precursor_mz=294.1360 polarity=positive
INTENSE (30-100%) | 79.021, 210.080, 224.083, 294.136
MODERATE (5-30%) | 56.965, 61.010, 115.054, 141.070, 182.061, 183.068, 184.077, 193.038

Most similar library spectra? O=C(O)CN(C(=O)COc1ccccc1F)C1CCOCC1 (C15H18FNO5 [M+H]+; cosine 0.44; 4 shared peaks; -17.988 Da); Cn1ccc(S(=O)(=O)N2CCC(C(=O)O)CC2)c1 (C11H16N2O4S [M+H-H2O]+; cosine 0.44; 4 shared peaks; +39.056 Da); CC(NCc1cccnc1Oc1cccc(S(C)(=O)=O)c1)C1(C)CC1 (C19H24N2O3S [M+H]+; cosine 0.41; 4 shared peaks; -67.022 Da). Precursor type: [M+H-H2O]+. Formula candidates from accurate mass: C10H23Cl2N7 (+0.3 ppm), C14H22N3O3P (-1.9 ppm), C8H19ClFN9O (+2.5 ppm), C12H25NO6S (-3.1 ppm), C16H17N5O2 (+3.4 ppm); 14 CHNOPSFCl formulas within 5 ppm. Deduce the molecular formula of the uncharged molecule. C16H17N5O2. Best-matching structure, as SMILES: CCCn1nnc(NC(=O)COc2ccc3ccccc3c2)n1. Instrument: Orbitrap ID-X. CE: stepped or merged NCE 20/30/60.
